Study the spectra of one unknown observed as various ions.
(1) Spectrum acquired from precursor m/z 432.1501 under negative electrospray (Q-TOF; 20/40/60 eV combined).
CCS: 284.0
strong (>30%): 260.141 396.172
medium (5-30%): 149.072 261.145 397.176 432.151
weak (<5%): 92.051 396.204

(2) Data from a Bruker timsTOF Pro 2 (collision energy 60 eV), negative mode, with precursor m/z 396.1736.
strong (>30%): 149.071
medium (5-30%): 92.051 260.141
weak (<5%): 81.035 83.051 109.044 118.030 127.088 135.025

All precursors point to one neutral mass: 397.1807 from 432.1501 as [M+Cl]-; 397.1809 from 396.1736 as [M-H]-.
FORMULA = C22H24FN3O3
FRAGMENTS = from the [M+Cl]- precursor, 396.172 C22H23FN3O3-, 260.141 C14H18N3O2-, 149.072 C8H9N2O-
SMILES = CNC(=O)c1cccc(NC(=O)C2CCCN(C(=O)Cc3ccc(F)cc3)C2)c1
NAME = 1-[2-(4-fluorophenyl)acetyl]-N-[3-(methylcarbamoyl)phenyl]piperidine-3-carboxamide
